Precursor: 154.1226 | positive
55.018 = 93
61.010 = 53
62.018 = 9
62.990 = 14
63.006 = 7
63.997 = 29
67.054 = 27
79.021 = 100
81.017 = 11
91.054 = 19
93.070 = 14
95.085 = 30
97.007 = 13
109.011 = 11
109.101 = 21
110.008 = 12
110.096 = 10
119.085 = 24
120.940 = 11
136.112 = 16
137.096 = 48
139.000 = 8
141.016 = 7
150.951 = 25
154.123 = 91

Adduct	[M+H-H2O]+
Candidate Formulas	C9H17NO2 (-0.2 ppm)
Formula	C9H17NO2
Groups	carboxylic acid; primary amine
Name	gabapentin
Smiles	NCC1(CC(=O)O)CCCCC1
Instrument	Orbitrap ID-X
Collision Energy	NCE 30%
